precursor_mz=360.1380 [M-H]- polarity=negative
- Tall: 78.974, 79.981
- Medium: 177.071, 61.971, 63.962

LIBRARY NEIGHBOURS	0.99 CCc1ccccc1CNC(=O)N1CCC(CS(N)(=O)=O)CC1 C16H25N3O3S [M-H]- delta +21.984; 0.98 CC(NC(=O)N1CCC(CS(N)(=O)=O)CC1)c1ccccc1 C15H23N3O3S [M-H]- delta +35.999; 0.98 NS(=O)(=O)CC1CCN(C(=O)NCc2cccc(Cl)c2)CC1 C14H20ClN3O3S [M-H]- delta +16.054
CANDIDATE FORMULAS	C18H23N3O3S (-2.0 ppm), C14H26ClF2NO5 (-4.1 ppm), C21H19N3O3 (+7.3 ppm); 80 CHNOPSFCl formulas within 10 ppm
FORMULA	C18H23N3O3S
FRAGMENTS	79.981 H2NO2S-; 78.974 HNO2S-; 63.962 O2S-; 61.971 NOS-
GROUPS	sulfonamide; urea; benzene ring; piperidine
SMILES	NS(=O)(=O)CC1CCN(C(=O)NCc2ccc3ccccc3c2)CC1
INSTRUMENT	Bruker timsTOF Pro 2
COLLISION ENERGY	60 eV
CCS	189.3
